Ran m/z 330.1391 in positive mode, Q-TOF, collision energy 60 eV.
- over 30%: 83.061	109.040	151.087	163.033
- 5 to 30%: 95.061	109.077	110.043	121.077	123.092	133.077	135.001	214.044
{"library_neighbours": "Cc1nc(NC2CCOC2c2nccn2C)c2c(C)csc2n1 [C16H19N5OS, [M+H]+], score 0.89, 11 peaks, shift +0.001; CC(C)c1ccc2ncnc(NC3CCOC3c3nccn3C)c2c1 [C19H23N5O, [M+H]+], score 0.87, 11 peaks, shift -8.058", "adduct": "[M+H]+", "candidate_formulas": "C16H19N5OS (+2.4 ppm), C15H23NO5S (+6.5 ppm), C17H20N3O2P (+7.6 ppm), C16H16FN5O2 (+9.2 ppm); 46 CHNOPSFCl formulas within 10 ppm", "formula": "C16H19N5OS", "precursor_ion": "C16H20N5OS+", "smiles": "CCc1nc(NC2CCOC2c2nccn2C)c2ccsc2n1"}
